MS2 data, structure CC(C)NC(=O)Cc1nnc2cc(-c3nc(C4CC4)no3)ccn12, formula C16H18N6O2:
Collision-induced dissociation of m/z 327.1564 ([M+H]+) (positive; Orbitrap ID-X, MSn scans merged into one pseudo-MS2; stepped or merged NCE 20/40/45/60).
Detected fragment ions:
65.026 113
66.034 364
93.045 114
121.040 190
131.048 121
159.043 240
186.030 52
218.116 207
228.052 116
240.088 181
268.083 254
327.156 999
